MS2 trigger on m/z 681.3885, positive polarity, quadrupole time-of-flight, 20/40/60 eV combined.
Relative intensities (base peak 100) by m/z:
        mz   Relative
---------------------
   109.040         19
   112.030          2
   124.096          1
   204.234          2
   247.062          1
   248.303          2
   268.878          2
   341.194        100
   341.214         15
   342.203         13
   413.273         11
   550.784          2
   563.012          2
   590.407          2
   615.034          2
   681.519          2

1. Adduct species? [2M+H]+
2. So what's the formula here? C19H24N4O2
3. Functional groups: amide; benzene ring; pyrrolidine; imidazole
4. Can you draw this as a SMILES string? CCCC(=O)N1CCCC1C(=O)Nc1ccc(-c2ncc(C)[nH]2)cc1
